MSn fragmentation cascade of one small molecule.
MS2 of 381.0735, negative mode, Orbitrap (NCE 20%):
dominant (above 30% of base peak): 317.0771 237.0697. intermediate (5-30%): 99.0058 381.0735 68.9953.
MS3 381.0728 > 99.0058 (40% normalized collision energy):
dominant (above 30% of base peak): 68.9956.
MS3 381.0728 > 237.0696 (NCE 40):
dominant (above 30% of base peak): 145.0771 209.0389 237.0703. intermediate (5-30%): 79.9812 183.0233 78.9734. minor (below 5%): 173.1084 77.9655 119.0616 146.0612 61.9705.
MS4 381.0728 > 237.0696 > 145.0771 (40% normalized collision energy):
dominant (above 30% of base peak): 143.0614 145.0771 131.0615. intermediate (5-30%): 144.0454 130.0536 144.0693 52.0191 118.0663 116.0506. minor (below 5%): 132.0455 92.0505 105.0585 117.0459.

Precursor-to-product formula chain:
C14H16F3N2O5S- -(C12H14N2O4S)-> C2H2F3O-
1. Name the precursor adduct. [M-H]-
2. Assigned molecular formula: C14H17F3N2O5S
3. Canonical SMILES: NS(=O)(=O)c1ccc(N2CCCC(OCC(F)(F)F)C2)c(C(=O)O)c1
